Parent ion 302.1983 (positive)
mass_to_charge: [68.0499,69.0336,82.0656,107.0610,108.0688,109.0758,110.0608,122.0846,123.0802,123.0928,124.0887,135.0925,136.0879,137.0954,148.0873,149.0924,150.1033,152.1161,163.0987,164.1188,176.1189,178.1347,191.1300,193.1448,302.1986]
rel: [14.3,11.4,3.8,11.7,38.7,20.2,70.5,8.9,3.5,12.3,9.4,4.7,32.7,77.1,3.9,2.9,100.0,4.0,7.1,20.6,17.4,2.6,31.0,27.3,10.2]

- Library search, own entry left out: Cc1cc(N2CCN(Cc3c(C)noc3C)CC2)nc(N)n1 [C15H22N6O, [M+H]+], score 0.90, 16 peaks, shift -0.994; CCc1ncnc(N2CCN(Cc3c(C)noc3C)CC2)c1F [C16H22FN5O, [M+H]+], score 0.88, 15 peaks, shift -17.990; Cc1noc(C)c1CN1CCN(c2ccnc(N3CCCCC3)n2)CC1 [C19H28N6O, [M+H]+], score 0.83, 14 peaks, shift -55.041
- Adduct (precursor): [M+H]+
- What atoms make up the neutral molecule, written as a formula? C16H23N5O
- For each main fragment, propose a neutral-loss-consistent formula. 150.1033 C8H12N3+, 110.0608 C6H8NO+, 108.0688 C6H8N2+
- Resolved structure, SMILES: Cc1cc(N2CCN(Cc3c(C)noc3C)CC2)nc(C)n1
- Name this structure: 4-{4-[(3,5-dimethyl-1,2-oxazol-4-yl)methyl]piperazin-1-yl}-2,6-dimethylpyrimidine
- MS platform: Bruker timsTOF Pro 2
- Energy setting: 40 eV
- Collision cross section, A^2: 180.9
